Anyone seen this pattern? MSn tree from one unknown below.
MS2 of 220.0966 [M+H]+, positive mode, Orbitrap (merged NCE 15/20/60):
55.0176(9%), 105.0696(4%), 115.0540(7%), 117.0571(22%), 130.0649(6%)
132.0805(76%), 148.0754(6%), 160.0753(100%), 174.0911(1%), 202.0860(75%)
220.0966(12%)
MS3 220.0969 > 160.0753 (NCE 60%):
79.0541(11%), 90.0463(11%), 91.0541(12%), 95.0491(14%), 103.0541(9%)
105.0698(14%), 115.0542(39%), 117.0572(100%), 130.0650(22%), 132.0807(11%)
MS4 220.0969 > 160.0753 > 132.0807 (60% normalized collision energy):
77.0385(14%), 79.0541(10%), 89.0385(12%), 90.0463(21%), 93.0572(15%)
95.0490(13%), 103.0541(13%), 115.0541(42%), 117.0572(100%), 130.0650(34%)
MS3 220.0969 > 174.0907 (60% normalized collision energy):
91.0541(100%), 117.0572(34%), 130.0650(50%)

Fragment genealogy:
C12H14NO3+ -(C2H4O2)-> C10H10NO+ -(CO)-> C9H10N+
C12H14NO3+ -(CH2O2)-> C11H12NO+
- Chemical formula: C12H13NO3
- Structure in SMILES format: O=C(O)CCN1C(=O)CCc2ccccc21
- Identity: 3-(2-oxo-1,2,3,4-tetrahydroquinolin-1-yl)propanoic acid
